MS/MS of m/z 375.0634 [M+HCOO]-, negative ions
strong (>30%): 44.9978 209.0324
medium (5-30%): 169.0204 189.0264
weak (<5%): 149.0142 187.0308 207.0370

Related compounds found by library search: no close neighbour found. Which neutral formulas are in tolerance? C14H13F3N2O2S (+0.6 ppm), C11H14F4N2O3S (-2.8 ppm), C10H17Cl2FN4O3 (-3.0 ppm), C10H20FN2O3PS2 (+4.5 ppm); 51 CHNOPSFCl formulas within 5 ppm. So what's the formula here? C14H13F3N2O2S. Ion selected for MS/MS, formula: C15H14F3N2O4S-. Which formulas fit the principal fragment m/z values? 209.0324 C10H4F3N2-, 189.0264 C10H3F2N2-, 169.0204 C10H2FN2-. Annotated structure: CC(CS(C)(=O)=O)n1ccc2c(C(F)(F)F)c(C#N)ccc21. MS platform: Orbitrap ID-X. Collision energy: 60% (normalized).
